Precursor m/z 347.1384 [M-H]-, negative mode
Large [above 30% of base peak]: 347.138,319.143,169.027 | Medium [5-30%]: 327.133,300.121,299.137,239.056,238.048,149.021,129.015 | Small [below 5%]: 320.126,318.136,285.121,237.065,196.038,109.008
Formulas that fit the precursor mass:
C19H19F3N2O (+2.1 ppm), C9H20F4N8S (-3.2 ppm), C19H22F2N2S (-4.3 ppm), C14H28ClF2O3P (+6.9 ppm); 65 CHNOPSFCl formulas within 10 ppm
Neutral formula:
C19H19F3N2O
Structural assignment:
N#CC1(CC(=O)NCC#Cc2ccc(C(F)(F)F)cc2)CCCCC1
Name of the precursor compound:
2-(1-cyanocyclohexyl)-N-{3-[4-(trifluoromethyl)phenyl]prop-2-yn-1-yl}acetamide
Instrument:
Bruker timsTOF Pro 2
Energy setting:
20/40/60 eV combined
CCS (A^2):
189.5
